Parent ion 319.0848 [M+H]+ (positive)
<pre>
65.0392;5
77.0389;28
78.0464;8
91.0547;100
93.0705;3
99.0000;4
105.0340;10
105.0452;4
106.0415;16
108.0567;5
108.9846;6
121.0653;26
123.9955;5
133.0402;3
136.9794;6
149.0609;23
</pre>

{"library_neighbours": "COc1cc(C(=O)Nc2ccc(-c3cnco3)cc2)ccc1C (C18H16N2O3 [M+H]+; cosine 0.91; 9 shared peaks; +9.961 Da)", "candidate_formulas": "C9H15ClN8OS (-0.9 ppm), C16H15ClN2O3 (+1.3 ppm), C11H17F3O5S (+8.3 ppm), C14H14ClF3N2O (+9.0 ppm); 76 CHNOPSFCl formulas within 10 ppm", "formula": "C16H15ClN2O3", "fragments": "149.0609 C9H9O2+, 121.0653 C8H9O+, 105.0340 C7H5O+, 91.0547 C7H7+, 77.0389 C6H5+", "diagnostic_ions": "105.0340 = benzoyl; 77.0389 = phenyl", "rdbe": "10", "groups": "amide; methoxy; benzene ring; aryl chloride", "smiles": "COc1cc(C(=O)Nc2ccc(Cl)c(C(N)=O)c2)ccc1C", "instrument": "Bruker timsTOF Pro 2", "collision_energy": "60 eV", "ccs": "180.1"}
